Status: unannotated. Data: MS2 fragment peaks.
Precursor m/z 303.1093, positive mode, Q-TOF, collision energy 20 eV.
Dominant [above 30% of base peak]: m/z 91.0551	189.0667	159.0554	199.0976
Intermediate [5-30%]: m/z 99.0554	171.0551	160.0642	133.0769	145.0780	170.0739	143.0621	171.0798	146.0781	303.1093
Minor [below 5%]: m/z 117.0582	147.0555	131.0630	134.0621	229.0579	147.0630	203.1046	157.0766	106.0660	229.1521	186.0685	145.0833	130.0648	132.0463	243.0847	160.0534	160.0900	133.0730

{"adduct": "[M+H]+", "precursor_ion": "C14H15N4O4+", "formula": "C14H14N4O4", "smiles": "COCc1nn(Cc2nc(Cc3ccccc3)no2)c(=O)o1"}
